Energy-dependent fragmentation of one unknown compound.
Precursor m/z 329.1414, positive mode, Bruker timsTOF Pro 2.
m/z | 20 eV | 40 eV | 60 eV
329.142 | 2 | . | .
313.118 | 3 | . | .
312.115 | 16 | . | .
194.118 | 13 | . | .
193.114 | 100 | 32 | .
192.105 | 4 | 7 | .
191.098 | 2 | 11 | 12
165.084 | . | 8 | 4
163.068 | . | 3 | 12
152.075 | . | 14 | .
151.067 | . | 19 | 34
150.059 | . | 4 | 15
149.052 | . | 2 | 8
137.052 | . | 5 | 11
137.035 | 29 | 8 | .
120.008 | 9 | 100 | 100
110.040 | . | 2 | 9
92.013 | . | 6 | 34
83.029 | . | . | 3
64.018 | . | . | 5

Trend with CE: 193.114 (C11H14FN2+) dominant early, 120.008 (C6H2NO2+) dominant late.
Question: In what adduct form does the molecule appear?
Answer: [M+H]+
Question: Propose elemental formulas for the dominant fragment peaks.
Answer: 312.115 C17H15FN3O2+, 193.114 C11H14FN2+, 191.098 C11H12FN2+, 163.068 C9H8FN2+, 152.075 C8H9FN2+, 151.067 C8H8FN2+, 150.059 C8H7FN2+, 137.035 C6H5N2O2+
Question: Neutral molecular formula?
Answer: C17H17FN4O2
Question: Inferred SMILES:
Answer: NC(=O)c1ccc(C(=O)N2CCN(C3CC3)c3ccc(F)cc32)[nH]1
